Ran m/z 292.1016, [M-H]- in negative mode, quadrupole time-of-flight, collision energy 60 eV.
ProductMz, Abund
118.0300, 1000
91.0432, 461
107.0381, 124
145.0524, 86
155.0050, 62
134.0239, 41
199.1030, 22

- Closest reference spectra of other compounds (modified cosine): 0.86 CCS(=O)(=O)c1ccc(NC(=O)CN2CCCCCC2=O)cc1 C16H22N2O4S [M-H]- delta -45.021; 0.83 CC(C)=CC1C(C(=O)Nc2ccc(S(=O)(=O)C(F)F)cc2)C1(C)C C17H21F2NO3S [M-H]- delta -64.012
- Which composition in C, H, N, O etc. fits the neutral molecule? C15H19NO3S
- SMILES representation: CCS(=O)(=O)c1ccc(NC(=O)C2CC=CCC2)cc1
- Putative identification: N-[4-(ethanesulfonyl)phenyl]cyclohex-3-ene-1-carboxamide
